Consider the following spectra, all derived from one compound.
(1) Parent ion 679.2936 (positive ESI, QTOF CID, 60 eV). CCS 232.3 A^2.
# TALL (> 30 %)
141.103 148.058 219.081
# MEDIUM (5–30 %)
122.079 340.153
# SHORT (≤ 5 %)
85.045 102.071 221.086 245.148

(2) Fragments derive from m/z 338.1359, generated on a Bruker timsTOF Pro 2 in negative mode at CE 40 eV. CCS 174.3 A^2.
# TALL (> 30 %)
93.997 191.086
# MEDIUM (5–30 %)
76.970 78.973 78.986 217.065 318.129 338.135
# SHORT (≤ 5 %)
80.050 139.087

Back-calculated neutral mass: 339.1432 from 679.2936 as [2M+H]+; 339.1432 from 338.1359 as [M-H]-.
Molecular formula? C13H23F2N3O3S
Q: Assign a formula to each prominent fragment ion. from the [2M+H]+ precursor, 148.058 C6H8F2NO+; 141.103 C7H13N2O+; 122.079 C5H10F2N+
SMILES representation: CS(=O)(=O)NCC1CCCCN1C(=O)N1CCC(F)(F)CC1
